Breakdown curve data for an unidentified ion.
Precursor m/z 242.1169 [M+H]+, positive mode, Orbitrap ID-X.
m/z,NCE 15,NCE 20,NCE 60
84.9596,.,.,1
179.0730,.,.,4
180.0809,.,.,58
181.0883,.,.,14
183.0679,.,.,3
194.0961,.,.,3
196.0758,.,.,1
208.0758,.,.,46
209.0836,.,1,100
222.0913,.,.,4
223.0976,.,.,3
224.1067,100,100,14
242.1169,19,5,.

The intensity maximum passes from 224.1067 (C15H14NO+) at low energy to 209.0836 (C14H11NO+) at high energy.
formula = C15H15NO2
class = Benzene and substituted derivatives / Benzoic acids and derivatives
name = mefenamic acid
smiles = Cc1cccc(Nc2ccccc2C(=O)O)c1C
